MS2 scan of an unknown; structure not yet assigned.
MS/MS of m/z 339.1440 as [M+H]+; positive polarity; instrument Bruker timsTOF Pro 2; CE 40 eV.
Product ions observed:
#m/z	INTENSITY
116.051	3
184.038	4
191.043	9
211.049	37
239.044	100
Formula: C16H17F3N4O
Smiles: NC1CCN(C(=O)c2cccc(-n3nccc3C(F)(F)F)c2)CC1
Name: 1-{3-[5-(trifluoromethyl)-1H-pyrazol-1-yl]benzoyl}piperidin-4-amine
